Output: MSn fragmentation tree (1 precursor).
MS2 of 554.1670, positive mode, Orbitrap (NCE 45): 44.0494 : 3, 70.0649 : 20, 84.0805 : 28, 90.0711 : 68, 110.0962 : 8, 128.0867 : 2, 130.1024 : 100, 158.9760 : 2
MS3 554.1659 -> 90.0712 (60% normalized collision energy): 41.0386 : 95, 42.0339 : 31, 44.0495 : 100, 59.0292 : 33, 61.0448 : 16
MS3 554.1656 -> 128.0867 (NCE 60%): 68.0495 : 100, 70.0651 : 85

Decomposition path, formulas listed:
C31H31Cl2FNO3+ -(C27H22Cl2O3)-> C4H9FN+
C31H31Cl2FNO3+ -(C24H20Cl2O3)-> C7H11FN+
adduct: [M+H]+
formula: C31H30Cl2FNO3
smiles: O=C(O)c1ccc2c(c1)CCCC(c1ccc(Cl)cc1Cl)=C2c1ccc(OC2CCN(CCCF)C2)cc1
name: Amcenestrant
